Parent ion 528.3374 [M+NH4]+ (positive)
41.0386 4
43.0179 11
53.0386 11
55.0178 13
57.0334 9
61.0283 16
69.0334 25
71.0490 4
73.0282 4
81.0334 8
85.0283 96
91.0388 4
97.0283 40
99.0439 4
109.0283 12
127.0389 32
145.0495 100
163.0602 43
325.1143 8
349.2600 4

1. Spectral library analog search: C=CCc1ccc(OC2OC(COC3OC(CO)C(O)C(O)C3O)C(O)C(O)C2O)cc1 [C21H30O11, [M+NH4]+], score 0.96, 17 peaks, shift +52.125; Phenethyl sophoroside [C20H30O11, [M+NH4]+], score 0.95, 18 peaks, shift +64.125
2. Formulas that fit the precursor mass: C16H41F3N10O3S (0.0 ppm), C23H48Cl2N6S (-0.5 ppm), C24H46O11 (-0.9 ppm); 67 CHNOPSFCl formulas within 5 ppm
3. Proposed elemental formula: C24H46O11
4. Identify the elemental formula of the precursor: C24H50NO11+
5. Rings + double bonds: 2
6. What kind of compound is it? Fatty acyl glycosides
7. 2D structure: CCCCCCCCCCCCOC1OC(CO)C(OC2OC(CO)C(O)C(O)C2O)C(O)C1O
8. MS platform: Orbitrap ID-X, MSn scans merged into one pseudo-MS2
9. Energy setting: merged NCE 15/20/40/60
